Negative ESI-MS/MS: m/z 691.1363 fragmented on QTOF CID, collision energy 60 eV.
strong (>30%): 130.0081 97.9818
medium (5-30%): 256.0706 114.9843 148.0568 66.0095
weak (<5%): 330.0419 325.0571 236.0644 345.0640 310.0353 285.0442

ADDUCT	[2M-H]-
FORMULA	C13H13F3N4O2S
FRAGMENTS	148.0568 C9H7FN-; 130.0081 C3H4N3OS-; 97.9818 C2N3S-
SMILES	COc1nnc(NC(=O)NCc2ccccc2CC(F)(F)F)s1
